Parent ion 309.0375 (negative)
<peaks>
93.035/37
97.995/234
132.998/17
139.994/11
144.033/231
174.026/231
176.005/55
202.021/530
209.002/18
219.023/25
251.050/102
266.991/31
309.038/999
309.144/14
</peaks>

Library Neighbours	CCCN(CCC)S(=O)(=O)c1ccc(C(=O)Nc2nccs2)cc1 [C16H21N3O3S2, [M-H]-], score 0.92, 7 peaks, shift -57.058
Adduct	[M-H]-
Formula	C13H14N2O3S2
Precursor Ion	C13H13N2O3S2-
Fragments	266.991 C10H7N2O3S2-; 202.021 C10H6N2OS-; 97.995 C3H2N2S-
Smiles	C(=O)(Nc1nccs1)c1ccc(S(=O)(=O)C(C)C)cc1
Instrument	Bruker timsTOF Pro 2
Collision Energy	20/40/60 eV combined
Ccs	172.0
